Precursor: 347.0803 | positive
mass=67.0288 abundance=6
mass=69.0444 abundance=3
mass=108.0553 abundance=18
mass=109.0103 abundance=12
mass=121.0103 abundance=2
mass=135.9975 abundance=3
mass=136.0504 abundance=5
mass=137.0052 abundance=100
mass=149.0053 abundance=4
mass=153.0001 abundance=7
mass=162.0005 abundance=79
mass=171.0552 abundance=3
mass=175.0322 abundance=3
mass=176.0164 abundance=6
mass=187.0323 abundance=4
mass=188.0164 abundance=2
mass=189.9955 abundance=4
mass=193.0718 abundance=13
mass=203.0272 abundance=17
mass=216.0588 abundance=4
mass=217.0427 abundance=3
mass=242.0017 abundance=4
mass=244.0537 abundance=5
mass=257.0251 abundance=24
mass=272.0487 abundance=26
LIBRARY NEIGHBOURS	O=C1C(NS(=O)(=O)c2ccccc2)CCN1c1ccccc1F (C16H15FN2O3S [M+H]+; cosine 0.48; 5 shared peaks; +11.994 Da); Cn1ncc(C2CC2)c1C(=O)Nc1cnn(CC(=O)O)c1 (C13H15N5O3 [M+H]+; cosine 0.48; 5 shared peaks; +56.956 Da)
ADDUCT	[M+H]+
FORMULA	C15H14N4O4S
FRAGMENTS	272.0487 C13H10N3O2S+, 193.0718 C8H9N4O2+, 153.0001 C7H5O2S+, 137.0052 C7H5OS+, 109.0103 C6H5S+
GROUPS	carboxylic acid; benzene ring; imidazole; pyrimidine
SMILES	Cn1c(=O)c2nc(Sc3ccccc3C(=O)O)n(C)c2n(C)c1=O
INSTRUMENT	Orbitrap ID-X
COLLISION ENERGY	NCE 60
